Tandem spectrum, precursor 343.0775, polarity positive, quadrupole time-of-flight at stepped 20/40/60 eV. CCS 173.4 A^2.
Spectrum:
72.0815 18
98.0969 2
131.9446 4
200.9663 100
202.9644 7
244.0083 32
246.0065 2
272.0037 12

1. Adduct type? [M+H]+
2. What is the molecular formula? C13H19BrN4O2
3. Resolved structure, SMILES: Cc1c(Br)c(C(=O)NC(C)C(=O)N2CCCC2)nn1C
